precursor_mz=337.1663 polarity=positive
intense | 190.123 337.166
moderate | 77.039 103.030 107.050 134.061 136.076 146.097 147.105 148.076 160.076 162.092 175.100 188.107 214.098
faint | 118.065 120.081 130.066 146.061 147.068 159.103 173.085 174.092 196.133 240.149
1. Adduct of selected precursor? [M+H]+
2. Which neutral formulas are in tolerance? C19H20N4O2 (+1.2 ppm), C15H28O6S (-4.9 ppm), C12H17FN10O (+5.8 ppm), C14H18F2N8 (-9.6 ppm); 45 CHNOPSFCl formulas within 10 ppm
3. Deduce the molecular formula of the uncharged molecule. C19H20N4O2
4. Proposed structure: COc1cccc(N2CCCC(NC(=O)c3ccc(C#N)cn3)C2)c1
5. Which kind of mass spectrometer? Bruker timsTOF Pro 2
6. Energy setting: stepped 20/40/60 eV
7. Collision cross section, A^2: 191.9
